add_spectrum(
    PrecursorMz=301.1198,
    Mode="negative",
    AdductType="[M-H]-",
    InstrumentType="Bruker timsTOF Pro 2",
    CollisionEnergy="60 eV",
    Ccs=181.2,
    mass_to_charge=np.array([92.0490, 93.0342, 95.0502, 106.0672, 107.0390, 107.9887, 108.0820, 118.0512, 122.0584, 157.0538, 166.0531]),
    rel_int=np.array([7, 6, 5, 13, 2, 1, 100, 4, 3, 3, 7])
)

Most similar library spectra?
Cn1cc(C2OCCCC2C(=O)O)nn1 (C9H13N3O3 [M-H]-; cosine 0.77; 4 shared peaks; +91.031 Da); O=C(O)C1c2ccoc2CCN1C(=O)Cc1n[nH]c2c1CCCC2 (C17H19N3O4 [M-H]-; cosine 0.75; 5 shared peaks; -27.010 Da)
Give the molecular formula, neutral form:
C16H18N2O4
Which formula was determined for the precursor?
C16H17N2O4-
Major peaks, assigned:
166.0531 C8H8NO3-, 108.0820 C7H10N-, 106.0672 C7H8N-, 95.0502 C6H7O-, 93.0342 C6H5O-
What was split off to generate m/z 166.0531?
C8H9NO
How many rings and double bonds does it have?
9
Deduced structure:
CC(C)c1[nH]ccc1C(=O)N1CCc2occc2C1C(=O)O
